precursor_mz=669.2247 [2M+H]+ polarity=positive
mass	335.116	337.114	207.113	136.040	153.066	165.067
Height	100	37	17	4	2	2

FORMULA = C17H19ClN2O3
FRAGMENTS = 335.116 C17H20ClN2O3+; 207.113 C11H15N2O2+; 136.040 C7H6NO2+
SMILES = c1ccc(Cl)c(OC(CC)CNC(=O)c2ccn(C)c(=O)c2)c1
INSTRUMENT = Bruker timsTOF Pro 2
COLLISION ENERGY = 40 eV
CCS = 246.1
